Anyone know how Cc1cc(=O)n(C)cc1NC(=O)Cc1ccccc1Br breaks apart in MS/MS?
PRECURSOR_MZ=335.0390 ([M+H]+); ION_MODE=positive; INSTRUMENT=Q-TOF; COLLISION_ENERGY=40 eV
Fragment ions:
ProductMz	Int.	label
139.088	100	C7H11N2O+
138.079	38	C7H10N2O+
335.040	36	C15H16BrN2O2+
165.066	27	C8H9N2O2+
140.071	15
170.965	11
124.064	9	C6H8N2O+
94.066	5	C6H8N+
112.075	4
168.964	3	C7H6Br+
123.057	2	C6H7N2O+
111.092	2	C6H11N2+
121.077	2	C7H9N2+
96.069	2	C5H8N2+
227.114	2
CCS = 167.6
